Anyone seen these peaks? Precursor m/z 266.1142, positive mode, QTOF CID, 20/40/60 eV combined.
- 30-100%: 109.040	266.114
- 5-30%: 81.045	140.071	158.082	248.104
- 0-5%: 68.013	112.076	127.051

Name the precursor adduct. [M+H]+
Determine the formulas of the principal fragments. 248.104 C12H14N3O3+, 158.082 C7H12NO3+, 140.071 C7H10NO2+, 109.040 C5H5N2O+, 81.045 C4H5N2+
Neutral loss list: H2O (water) to 248.104
Suggest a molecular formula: C12H15N3O4
Which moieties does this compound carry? carboxylic acid, amide, pyrrolidine, imidazole
Name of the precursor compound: rac-(3aR,6aR)-5-(5-methyl-1H-imidazole-4-carbonyl)-hexahydro-1H-furo[3,4-c]pyrrole-3a-carboxylic acid
Write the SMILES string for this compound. Cc1[nH]cnc1C(=O)N1CC2COCC2(C(=O)O)C1
